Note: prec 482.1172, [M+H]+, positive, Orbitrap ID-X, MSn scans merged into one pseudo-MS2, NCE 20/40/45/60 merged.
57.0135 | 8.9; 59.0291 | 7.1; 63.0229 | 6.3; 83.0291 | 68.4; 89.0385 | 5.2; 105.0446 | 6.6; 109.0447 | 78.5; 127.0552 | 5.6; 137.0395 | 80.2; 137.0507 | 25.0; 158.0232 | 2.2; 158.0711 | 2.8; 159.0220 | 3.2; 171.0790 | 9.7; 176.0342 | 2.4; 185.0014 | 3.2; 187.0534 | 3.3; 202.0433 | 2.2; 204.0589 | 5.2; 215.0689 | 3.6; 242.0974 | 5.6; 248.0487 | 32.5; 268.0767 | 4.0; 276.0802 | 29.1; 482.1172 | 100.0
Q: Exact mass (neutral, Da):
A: 481.1108
Q: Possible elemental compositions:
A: C19H15N9O7 (+1.0 ppm), C24H20FN3O5S (-1.8 ppm), C13H23ClF3N7O5S (-4.7 ppm); 195 CHNOPSFCl formulas within 5 ppm
Q: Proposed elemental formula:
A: C24H20FN3O5S
Q: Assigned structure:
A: CCOC(=O)c1sc(N2C(=O)C(=O)C(=C(O)c3ccc(C)c(F)c3)C2c2cccnc2)nc1C
